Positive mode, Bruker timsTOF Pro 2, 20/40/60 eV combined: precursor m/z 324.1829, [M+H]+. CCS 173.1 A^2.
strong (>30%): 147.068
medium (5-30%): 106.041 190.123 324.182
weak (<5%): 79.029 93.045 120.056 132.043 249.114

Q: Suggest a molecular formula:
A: C18H21N5O
Q: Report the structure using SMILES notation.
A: CN(CC1OCCN(C)C1c1ccccc1)c1nccnc1C#N
